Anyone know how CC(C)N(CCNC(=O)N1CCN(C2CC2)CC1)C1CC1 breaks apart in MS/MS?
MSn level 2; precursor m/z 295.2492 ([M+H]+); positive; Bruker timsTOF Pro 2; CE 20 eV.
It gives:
# large (>30%)
169.134 [C9H17N2O+] 295.250 [C16H31N4O+] 196.145 [C10H18N3O+]
# medium (5-30%)
127.123 [C7H15N2+]
# small (<5%)
127.087 [C6H11N2O+]
Collision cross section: 176.0
